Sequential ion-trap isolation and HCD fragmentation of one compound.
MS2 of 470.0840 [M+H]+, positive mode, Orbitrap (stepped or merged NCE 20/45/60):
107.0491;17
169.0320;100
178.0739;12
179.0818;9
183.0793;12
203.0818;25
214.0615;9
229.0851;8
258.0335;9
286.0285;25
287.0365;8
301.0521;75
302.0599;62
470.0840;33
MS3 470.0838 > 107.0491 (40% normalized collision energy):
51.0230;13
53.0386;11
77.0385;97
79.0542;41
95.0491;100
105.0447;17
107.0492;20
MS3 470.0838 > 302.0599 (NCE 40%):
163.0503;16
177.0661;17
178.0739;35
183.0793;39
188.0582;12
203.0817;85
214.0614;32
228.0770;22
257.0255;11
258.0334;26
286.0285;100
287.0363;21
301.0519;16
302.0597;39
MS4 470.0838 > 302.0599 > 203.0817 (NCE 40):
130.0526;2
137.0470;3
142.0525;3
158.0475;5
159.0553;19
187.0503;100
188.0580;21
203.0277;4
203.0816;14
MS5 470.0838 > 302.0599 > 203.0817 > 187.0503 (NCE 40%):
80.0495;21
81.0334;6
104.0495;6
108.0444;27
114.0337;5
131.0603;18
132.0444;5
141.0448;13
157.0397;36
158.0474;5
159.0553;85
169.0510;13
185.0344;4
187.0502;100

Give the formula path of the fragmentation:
C22H20N3O5S2+ -(C15H13N3O4S2)-> C7H7O+
Formula: C22H19N3O5S2
Smiles: COc1cc2ncn(-c3cc(OCc4ccccc4S(C)(=O)=O)c(C#N)s3)c2cc1OC
